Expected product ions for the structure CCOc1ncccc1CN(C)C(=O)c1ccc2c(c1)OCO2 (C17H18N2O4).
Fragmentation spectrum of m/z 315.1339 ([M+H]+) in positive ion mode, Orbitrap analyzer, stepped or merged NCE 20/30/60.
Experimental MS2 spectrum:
315.1341; 13 / 208.0969; 3 / 180.0655; 12 / 172.0756; 3 / 149.0231; 37 / 136.0755; 100 / 121.0281; 4 / 110.0597; 17 / 108.0441; 63 / 96.0441; 3 / 80.0492; 23 / 65.0383; 3 / 58.0285; 3
